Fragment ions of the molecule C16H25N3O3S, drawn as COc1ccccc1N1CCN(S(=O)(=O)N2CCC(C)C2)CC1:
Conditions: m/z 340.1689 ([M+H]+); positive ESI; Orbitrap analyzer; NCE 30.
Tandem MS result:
191.1178:999[C11H15N2O+] 150.0913:211[C9H12NO+] 192.1257:193[C11H16N2O+] 340.1688:71[C16H26N3O3S+] 255.0797:53[C11H15N2O3S+] 72.0807:34[C4H10N+] 56.0495:23[C3H6N+]
